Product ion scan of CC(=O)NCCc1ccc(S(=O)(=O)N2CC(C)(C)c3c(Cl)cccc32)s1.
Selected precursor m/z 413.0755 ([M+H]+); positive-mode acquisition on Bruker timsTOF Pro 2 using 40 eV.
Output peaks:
126.0380 29 C6H8NS+
131.0735 51 C9H9N+
144.0816 32 C10H10N+
145.0895 71 C10H11N+
166.0427 999 C9H9ClN+
180.0584 305 C10H11ClN+
181.0662 701
196.0533 119
Collision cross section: 198.9
